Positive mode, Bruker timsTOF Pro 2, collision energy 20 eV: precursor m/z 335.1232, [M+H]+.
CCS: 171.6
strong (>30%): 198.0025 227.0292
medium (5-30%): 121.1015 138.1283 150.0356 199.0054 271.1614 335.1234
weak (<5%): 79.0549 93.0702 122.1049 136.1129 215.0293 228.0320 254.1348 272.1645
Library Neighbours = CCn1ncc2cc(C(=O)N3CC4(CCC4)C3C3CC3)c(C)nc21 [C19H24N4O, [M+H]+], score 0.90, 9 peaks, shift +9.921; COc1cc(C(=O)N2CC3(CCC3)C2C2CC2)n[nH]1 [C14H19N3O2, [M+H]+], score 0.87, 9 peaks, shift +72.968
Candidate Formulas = C17H19FN2O2S (+2.4 ppm), C16H24ClFO2S (-3.1 ppm), C9H24ClFN6S2 (-5.1 ppm), C19H20ClFO2 (+7.0 ppm), C12H22N4O3S2 (+7.8 ppm); 77 CHNOPSFCl formulas within 10 ppm
Formula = C17H19FN2O2S
Smiles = C1CC2(C1)CN(S(=O)(=O)c1c[nH]c3cccc(F)c13)C2C1CC1
